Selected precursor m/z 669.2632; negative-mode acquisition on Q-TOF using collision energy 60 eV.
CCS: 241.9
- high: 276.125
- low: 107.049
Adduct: [2M-H]-. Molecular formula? C17H21NO6. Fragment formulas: 276.125 C15H18NO4-. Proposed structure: c1cc(C(=O)N2CCOCC2C2CCCO2)ccc1OCC(=O)O.
